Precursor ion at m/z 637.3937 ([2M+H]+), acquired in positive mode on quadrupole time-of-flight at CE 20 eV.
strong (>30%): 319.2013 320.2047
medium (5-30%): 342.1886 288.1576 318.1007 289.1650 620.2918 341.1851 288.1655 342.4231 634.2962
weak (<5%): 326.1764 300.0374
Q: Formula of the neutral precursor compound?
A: C18H26N2O3
Q: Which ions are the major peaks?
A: 319.2013 C18H27N2O3+, 288.1576 C17H22NO3+
Q: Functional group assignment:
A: amide; methoxy; benzene ring; pyrrolidine
Q: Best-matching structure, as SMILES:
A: CNC(=O)C1(COC)CCCN1C(=O)CCc1ccccc1C
